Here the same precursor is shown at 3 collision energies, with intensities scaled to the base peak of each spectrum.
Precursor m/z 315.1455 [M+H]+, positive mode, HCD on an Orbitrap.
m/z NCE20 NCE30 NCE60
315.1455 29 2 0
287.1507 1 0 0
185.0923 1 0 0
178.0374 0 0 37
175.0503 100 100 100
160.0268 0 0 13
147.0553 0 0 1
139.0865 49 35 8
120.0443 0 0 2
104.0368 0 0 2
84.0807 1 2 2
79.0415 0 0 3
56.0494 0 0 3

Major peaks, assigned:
175.0503 C9H7N2O2+, 160.0268 C8H4N2O2+, 139.0865 C7H11N2O+
Chemical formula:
C16H18N4O3
Translate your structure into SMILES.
COc1cccn2ncc(C(=O)N3CCN(C4CC4)C(=O)C3)c12
